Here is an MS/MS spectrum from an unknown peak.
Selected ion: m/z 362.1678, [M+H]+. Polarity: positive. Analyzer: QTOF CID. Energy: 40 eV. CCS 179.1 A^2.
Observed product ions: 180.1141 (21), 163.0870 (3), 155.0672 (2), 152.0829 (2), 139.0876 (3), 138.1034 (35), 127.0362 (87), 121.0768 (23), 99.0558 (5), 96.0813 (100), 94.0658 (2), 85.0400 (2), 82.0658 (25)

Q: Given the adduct [M+H]+, what is the neutral mass? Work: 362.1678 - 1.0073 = 361.1605 Da.
Elemental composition C19H21F2N3O2 (+0.9 ppm, RDBE 10), picked from 65 formulas within 10 ppm.
With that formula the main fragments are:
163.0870 C9H11N2O+, loss of C10H11F2NO
127.0362 C7H5F2+, loss of C12H17N3O2
96.0813 C6H10N+, loss of C13H12F2N2O2
82.0658 C5H8N+, loss of C14H14F2N2O2
Substructures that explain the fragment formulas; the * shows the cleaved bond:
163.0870 *CCC1CCC1(*)c1nnc(C)o1
127.0362 *Cc1c(F)cccc1F
96.0813 *N1CCC2CCC21*
Hence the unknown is c1ccc(F)c(CCCC(=O)N2CCC3CCC32c2nnc(C)o2)c1F, corresponding to C19H21F2N3O2.
